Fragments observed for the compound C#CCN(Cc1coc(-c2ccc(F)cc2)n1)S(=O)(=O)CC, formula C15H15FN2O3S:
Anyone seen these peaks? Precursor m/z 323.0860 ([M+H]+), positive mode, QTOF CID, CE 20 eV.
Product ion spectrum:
strong (>30%): 176.0512
medium (5-30%): 121.0452 148.0561 323.0865
